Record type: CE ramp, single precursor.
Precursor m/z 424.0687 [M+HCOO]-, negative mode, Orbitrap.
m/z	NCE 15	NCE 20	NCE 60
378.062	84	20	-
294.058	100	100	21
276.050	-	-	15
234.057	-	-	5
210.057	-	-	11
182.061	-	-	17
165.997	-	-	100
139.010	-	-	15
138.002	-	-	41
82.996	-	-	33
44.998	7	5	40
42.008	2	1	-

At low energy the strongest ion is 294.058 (C17H12NO2S-), but at high energy 165.997 (C7H4NO2S-) outgrows it.
FORMULA: C21H17NO2S2
SMILES: O=C(NCC(O)(c1ccsc1)c1cccs1)c1cccc2ccccc12
